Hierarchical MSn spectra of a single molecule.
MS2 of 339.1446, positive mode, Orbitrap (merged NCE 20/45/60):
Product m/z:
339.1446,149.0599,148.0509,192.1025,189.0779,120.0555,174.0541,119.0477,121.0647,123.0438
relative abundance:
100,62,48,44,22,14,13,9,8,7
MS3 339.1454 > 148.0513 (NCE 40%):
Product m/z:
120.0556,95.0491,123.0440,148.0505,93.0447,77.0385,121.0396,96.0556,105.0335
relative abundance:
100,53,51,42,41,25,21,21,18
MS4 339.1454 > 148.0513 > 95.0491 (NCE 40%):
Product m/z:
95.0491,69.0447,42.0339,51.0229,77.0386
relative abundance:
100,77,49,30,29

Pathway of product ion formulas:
C18H19N4O3+ -(C11H13NO2)-> C7H6N3O+
Question: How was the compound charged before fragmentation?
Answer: [M+H]+
Question: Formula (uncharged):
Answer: C18H18N4O3
Question: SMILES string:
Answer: CCN(Cc1ccc2c(c1)OCCO2)C(=O)c1cnc2nc[nH]c2c1
